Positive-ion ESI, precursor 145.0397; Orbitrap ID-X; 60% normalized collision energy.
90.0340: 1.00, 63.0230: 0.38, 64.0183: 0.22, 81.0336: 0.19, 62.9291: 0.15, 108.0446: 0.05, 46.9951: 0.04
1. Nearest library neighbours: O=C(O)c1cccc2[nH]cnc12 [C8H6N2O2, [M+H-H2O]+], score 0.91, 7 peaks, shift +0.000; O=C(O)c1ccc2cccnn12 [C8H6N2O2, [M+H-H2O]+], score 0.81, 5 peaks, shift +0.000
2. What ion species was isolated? [M+H-H2O]+
3. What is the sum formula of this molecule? C8H6N2O2
